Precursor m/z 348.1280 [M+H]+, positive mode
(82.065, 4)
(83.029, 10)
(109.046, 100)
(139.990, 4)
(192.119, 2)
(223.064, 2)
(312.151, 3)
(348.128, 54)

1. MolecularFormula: C18H19ClFN3O
2. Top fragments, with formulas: 139.990 C6H3ClNO+; 109.046 C7H6F+; 82.065 C5H8N+
3. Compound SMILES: c1cncc(C(=O)NC2CCN(Cc3ccccc3F)CC2)c1Cl
4. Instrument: Bruker timsTOF Pro 2
5. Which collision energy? stepped 20/40/60 eV
6. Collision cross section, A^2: 183.3
